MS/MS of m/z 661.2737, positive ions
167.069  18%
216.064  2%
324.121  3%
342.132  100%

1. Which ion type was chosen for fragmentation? [2M+Na]+
2. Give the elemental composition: C17H21NO5
3. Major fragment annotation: 342.132 C17H21NNaO5+; 324.121 C17H19NNaO4+
4. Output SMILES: O=C(O)C1c2ccccc2OCCN1C(=O)CC1(O)CCCC1
5. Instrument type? Bruker timsTOF Pro 2
6. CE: 40 eV
7. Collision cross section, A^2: 249.6
